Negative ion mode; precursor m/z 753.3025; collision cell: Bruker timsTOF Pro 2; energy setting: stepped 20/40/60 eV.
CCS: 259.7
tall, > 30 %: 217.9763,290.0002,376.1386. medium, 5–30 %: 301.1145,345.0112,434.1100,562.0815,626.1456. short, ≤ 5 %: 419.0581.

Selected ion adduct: [2M-H]-. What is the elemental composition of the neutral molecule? C19H21F2N3O3. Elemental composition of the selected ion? C38H41F4N6O6-. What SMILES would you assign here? Cc1c(C(=O)O)cnn1C1CCN(C(=O)CCc2cccc(F)c2F)CC1.
